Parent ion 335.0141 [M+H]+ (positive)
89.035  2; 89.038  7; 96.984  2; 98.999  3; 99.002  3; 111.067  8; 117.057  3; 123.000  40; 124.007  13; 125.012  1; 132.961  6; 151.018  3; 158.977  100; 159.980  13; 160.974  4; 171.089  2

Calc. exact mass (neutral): 334.0058
Which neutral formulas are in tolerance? C11H12Cl2N4O2S (+3.1 ppm), C12H4ClF5N4 (+7.1 ppm), C16H8ClFO5 (+7.2 ppm), C9H5F3N6O3S (-8.3 ppm), C13H15ClO4S2 (-9.6 ppm); 115 CHNOPSFCl formulas within 10 ppm
What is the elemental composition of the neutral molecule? C11H12Cl2N4O2S
Detected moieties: sulfonamide, benzene ring, aryl chloride
Molecular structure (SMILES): Cc1nc(NS(=O)(=O)Cc2c(Cl)cccc2Cl)n(C)n1
Annotated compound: 1-(2,6-dichlorophenyl)-N-(1,3-dimethyl-1H-1,2,4-triazol-5-yl)methanesulfonamide
Instrument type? Bruker timsTOF Pro 2
Collision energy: 60 eV
CCS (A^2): 161.6
